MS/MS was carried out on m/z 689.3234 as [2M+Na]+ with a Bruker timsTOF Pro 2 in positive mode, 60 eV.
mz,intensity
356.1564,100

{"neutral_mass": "333.1664", "formula": "C15H22F3N3O2"}
